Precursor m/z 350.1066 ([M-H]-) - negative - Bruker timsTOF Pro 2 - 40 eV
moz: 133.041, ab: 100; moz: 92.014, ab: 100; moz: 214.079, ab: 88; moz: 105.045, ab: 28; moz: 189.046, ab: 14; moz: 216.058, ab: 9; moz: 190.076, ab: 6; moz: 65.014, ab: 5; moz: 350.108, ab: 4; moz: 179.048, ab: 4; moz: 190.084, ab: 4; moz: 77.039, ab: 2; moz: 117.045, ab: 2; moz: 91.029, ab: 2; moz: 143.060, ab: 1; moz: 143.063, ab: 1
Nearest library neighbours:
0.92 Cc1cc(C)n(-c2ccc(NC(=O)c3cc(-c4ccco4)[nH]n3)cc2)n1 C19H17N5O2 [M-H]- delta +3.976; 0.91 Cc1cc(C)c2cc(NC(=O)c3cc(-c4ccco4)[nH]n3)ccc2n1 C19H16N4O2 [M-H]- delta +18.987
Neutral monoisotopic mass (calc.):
351.1132
What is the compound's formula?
C18H14FN5O2
Report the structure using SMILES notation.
c1(C)cnn(-c2ccc(NC(=O)c3cc(-c4ccco4)[nH]n3)cc2F)c1
Can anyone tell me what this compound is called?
N-[3-fluoro-4-(4-methyl-1H-pyrazol-1-yl)phenyl]-5-(furan-2-yl)-1H-pyrazole-3-carboxamide
